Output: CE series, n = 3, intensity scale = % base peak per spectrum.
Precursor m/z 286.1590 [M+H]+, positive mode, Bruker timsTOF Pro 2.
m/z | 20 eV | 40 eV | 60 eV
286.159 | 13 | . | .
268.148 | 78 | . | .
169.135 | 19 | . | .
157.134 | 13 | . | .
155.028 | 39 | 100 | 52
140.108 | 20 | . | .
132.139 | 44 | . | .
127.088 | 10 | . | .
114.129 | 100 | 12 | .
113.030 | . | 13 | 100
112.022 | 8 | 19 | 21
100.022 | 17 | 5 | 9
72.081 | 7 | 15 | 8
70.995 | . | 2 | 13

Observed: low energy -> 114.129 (C7H16N+) base peak; high energy -> 113.030 (C5H7NS+) base peak.
fragments	268.148 C13H22N3OS+; 169.135 C9H17N2O+; 157.134 C8H17N2O+; 155.028 C6H7N2OS+; 140.108 C8H14NO+; 132.139 C7H18NO+; 127.088 C6H11N2O+; 114.129 C7H16N+
formula	C13H23N3O2S
smiles	Cc1ncc(CNC(=O)N(CC(C)(C)O)C(C)C)s1
name	3-(2-hydroxy-2-methylpropyl)-1-[(2-methyl-1,3-thiazol-5-yl)methyl]-3-(propan-2-yl)urea
